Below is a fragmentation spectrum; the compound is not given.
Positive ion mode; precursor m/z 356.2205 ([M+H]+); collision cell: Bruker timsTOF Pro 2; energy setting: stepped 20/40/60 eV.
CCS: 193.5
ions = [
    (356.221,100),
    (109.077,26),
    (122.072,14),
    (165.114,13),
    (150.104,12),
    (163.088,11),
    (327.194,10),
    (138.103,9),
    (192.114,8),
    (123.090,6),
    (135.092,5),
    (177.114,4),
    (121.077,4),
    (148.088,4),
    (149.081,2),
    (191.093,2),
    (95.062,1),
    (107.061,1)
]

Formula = C18H25N7O
Rdbe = 10
Smiles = Cc1c(C2CNCC2C(=O)N2CCN(c3ncccn3)CC2)cnn1C
